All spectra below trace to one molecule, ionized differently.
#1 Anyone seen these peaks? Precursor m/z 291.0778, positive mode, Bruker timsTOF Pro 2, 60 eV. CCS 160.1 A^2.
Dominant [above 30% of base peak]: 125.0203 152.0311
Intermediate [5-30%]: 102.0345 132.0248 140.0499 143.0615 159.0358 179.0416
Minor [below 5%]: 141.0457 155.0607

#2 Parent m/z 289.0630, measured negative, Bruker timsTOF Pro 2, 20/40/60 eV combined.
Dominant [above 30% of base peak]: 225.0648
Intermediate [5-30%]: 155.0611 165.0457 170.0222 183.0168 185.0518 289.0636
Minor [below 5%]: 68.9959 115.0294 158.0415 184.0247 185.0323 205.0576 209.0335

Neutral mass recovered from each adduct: 290.0705 from 291.0778 as [M+H]+; 290.0703 from 289.0630 as [M-H]-.
Q: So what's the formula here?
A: C12H13F3N2OS
Q: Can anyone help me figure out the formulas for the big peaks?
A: from the [M-H]- precursor, 225.0648 C11H8F3N2-, 185.0518 C11H6FN2-, 183.0168 C8H2F3N2-, 170.0222 C8H3F3N-, 155.0611 C10H7N2-
Q: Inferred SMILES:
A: CC(CNc1cc(C#N)ccc1C(F)(F)F)S(C)=O
